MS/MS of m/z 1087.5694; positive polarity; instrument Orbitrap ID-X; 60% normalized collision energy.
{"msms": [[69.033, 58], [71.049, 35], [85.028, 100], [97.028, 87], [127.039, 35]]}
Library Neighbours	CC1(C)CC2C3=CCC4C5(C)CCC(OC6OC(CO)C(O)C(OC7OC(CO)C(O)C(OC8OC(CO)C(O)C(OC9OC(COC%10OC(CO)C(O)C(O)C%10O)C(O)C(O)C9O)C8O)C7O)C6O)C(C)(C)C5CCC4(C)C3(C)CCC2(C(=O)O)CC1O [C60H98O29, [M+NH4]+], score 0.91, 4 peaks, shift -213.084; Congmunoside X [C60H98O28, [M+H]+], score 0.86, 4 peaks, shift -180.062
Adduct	[M+H]+
Formula	C54H86O22
Fragments	127.039 C6H7O3+; 97.028 C5H5O2+; 85.028 C4H5O2+; 71.049 C4H7O+; 69.033 C4H5O+
Class	Lipids and lipid-like molecules > Prenol lipids > Terpene glycosides
Groups	carboxylic acid; ester; alcohol; glycoside
Smiles	C1(OC2CCC3(C)C(CCC4(C)C3CC=C3C5CC(C)(C)CCC5(C(=O)O)CCC34C)C2(C)CO)OC(CO)C(O)C(O)C1OC1OCC(O)C(O)C1OC1OC(C)C(OC2OCC(O)C(OC(C)=O)C2O)C(O)C1O
